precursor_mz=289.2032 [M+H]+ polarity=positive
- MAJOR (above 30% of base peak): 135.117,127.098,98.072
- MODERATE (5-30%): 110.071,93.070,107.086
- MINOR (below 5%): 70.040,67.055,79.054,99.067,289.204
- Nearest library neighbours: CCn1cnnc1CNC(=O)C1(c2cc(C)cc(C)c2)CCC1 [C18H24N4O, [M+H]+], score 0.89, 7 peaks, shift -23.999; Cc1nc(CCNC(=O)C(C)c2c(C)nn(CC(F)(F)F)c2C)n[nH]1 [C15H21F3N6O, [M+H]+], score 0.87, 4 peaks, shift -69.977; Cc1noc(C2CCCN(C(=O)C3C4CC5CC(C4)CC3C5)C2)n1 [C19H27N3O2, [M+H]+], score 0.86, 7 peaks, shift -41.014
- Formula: C16H24N4O
- Structure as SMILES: CCn1cnnc1CNC(=O)C1C2CC3CC(C2)CC1C3
- Instrument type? Bruker timsTOF Pro 2
- Energy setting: 40 eV
- CCS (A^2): 173.8
